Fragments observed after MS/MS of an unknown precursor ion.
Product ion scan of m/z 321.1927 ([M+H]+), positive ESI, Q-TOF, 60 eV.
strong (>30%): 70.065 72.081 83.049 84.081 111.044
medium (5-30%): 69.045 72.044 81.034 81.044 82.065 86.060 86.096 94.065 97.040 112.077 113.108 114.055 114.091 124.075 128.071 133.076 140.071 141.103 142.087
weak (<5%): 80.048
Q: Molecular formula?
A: C16H24N4O3
Q: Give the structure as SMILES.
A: CCN1CCCN(C(=O)C2OCCC2Cn2ccnc2)CC1=O
